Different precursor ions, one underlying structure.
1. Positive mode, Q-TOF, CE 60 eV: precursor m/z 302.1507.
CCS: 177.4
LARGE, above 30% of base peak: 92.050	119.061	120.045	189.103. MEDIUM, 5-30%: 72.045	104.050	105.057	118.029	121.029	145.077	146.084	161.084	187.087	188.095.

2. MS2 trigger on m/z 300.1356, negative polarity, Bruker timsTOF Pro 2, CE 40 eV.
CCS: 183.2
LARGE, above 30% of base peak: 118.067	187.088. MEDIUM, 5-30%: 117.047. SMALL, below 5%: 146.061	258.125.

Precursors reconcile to 301.1434 from 302.1507 as [M+H]+; 301.1429 from 300.1356 as [M-H]-.
1. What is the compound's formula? C16H19N3O3
2. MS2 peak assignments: from the [M+H]+ precursor, 189.103 C11H13N2O+, 188.095 C11H12N2O+, 145.077 C9H9N2+, 120.045 C7H6NO+, 92.050 C6H6N+
3. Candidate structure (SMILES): CC(=O)NCCC(=O)Nc1ccc(-c2nc(C)c(C)o2)cc1
4. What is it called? N-[4-(4,5-dimethyl-1,3-oxazol-2-yl)phenyl]-3-acetamidopropanamide
